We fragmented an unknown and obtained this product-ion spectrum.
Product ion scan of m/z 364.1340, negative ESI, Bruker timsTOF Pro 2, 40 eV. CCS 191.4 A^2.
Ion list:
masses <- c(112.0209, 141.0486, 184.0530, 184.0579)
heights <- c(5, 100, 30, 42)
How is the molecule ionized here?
[M+HCOO]-
Neutral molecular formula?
C16H21N3O2S
Output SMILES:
O=C(NCc1sc(C)nc1C)NC(CO)Cc1ccccc1
